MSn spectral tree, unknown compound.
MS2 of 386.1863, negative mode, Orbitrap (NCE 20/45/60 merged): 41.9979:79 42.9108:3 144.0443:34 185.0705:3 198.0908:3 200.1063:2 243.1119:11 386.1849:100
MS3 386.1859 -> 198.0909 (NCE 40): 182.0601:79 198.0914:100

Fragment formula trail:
C24H24N3O2- -(C11H12N2O)-> C13H12NO-
ADDUCT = [M-H]-
FORMULA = C24H25N3O2
CLASS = Organoheterocyclic compounds > Isoquinolines and derivatives > Isoquinolones and derivatives
SMILES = CC(C)Cn1cc(C(=O)NCCc2c[nH]c3ccccc23)c2ccccc2c1=O
